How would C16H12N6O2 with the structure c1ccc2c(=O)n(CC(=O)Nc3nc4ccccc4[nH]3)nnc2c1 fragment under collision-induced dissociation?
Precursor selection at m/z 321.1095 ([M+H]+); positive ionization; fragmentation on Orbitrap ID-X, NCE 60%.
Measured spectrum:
peak_mz = { 95.049,104.049,105.033,118.052,119.060,132.044,146.071,160.050 };
h = { 13,11,17,8,18,53,100,8 };
assignment = ["","","","C7H6N2+","C7H7N2+","","C8H8N3+","C8H6N3O+"]
